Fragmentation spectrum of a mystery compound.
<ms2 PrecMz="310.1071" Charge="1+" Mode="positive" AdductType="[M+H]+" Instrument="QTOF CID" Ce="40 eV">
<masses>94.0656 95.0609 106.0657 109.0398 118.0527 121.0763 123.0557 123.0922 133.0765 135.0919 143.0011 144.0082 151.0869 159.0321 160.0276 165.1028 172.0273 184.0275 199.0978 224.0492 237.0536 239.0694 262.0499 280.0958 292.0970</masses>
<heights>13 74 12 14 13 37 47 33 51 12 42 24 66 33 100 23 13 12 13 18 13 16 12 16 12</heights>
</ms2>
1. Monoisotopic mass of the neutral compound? 309.0993
2. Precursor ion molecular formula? C13H17ClN5O2+
3. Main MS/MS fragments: 160.0276 C5H7ClN3O+; 151.0869 C8H11N2O+; 95.0609 C5H7N2+
4. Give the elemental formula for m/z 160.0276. C5H7ClN3O+
5. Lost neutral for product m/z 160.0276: C8H10N2O
6. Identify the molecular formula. C13H16ClN5O2
7. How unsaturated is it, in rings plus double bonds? 8
8. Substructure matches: methoxy, aniline nitrogen, pyrazole, pyrimidine, aryl chloride
9. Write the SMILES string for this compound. n1ccc(C2OCCC2Nc2nc(OC)ncc2Cl)n1C
